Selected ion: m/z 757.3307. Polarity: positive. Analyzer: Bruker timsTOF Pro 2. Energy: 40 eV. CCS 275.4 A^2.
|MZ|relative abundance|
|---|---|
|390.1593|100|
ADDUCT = [2M+Na]+
FORMULA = C21H22FN3O2
FRAGMENTS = 390.1593 C21H22FN3NaO2+
